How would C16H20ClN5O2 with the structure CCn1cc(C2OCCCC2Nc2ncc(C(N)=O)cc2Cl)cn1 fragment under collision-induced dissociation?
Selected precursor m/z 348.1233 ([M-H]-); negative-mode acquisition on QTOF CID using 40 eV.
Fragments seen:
91.030:17 134.035:26 134.037:11 170.012:100 196.027:5 196.030:5 197.028:3 348.127:31
Collision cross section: 184.4
